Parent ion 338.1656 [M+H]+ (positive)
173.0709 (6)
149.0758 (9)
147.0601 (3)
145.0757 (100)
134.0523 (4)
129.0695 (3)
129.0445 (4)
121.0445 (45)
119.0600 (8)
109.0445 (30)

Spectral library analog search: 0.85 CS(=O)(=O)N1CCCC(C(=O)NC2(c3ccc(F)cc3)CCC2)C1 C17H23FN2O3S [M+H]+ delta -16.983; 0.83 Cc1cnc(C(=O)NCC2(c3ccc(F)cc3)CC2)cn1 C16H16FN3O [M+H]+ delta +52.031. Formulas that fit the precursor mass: C20H20FN3O (-2.1 ppm), C22H24ClN (-4.2 ppm), C14H25ClFN3O3 (+4.4 ppm), C13H25FN3O4P (+4.9 ppm); 19 CHNOPSFCl formulas within 5 ppm. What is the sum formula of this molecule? C20H20FN3O. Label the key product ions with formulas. 145.0757 C9H9N2+; 121.0445 C8H6F+; 109.0445 C7H6F+. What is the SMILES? Cc1cccn2c(CC(=O)NCC3(c4ccc(F)cc4)CC3)cnc12. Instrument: Orbitrap ID-X. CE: NCE 60.
